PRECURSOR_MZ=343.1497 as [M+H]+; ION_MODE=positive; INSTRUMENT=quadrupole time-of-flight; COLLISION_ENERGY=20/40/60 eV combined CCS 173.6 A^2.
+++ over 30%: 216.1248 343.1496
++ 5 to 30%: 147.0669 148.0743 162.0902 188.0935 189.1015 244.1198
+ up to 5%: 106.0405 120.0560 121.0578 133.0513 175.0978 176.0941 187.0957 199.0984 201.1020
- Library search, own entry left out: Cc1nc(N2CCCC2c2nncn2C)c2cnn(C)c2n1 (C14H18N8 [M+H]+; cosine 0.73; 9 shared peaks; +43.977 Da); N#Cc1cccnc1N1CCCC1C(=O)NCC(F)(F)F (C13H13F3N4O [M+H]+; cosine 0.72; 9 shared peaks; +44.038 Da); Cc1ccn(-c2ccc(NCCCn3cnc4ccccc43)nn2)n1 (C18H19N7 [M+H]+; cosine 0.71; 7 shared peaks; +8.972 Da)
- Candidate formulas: C14H17F3N6O (+2.4 ppm), C12H22N8S2 (+4.5 ppm), C18H21F3O3 (-5.4 ppm), C9H24ClN8O2P (-7.1 ppm); 62 CHNOPSFCl formulas within 10 ppm
- State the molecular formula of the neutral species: C14H17F3N6O
- Annotated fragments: 216.1248 C11H14N5+; 188.0935 C9H10N5+; 147.0669 C7H7N4+
- Identify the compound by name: 1-{1,6-dimethyl-1H-pyrazolo[3,4-d]pyrimidin-4-yl}-N-(2,2,2-trifluoroethyl)pyrrolidine-2-carboxamide
- Propose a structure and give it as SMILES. FC(F)(F)CNC(=O)C1CCCN1c1nc(C)nc2c1cnn2C
